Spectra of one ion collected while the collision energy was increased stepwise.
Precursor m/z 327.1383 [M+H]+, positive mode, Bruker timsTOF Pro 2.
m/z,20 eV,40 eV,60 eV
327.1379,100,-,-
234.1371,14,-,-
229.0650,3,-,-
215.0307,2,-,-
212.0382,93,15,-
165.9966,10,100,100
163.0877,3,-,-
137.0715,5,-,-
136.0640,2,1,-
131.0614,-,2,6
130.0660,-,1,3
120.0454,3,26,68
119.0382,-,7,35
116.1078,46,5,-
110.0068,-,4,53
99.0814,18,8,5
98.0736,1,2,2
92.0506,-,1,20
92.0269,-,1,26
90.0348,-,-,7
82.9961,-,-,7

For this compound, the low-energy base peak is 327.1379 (C15H23N2O4S+) and the high-energy base peak is 165.9966 (C7H4NO2S+).
1. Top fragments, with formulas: 234.1371 C13H18N2O2+, 212.0382 C9H10NO3S+, 165.9966 C7H4NO2S+, 120.0454 C7H6NO+, 119.0382 C7H5NO+, 116.1078 C6H14NO+, 110.0068 C5H4NS+, 99.0814 C6H11O+
2. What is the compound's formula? C15H22N2O4S
3. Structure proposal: CCS(=O)(=O)Nc1ccccc1C(=O)NC(C)C1CCCO1
